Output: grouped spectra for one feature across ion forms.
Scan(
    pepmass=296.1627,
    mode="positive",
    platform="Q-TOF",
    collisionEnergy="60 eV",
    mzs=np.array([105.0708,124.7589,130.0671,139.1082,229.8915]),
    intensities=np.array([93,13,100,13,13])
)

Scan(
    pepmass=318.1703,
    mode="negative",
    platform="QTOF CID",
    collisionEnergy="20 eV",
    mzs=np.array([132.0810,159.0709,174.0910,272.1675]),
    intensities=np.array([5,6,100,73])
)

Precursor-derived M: 273.1735 from 296.1627 as [M+Na]+; 273.1721 from 318.1703 as [M+HCOO]-.
1. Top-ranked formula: C17H23NO2
2. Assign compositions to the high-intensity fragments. from the [M+HCOO]- precursor, 272.1675 C17H22NO2-; 174.0910 C11H12NO-; 159.0709 C10H9NO-; 132.0810 C9H10N-
3. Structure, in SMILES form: O=C(CC1(O)CCCCC1)NC1(c2ccccc2)CC1
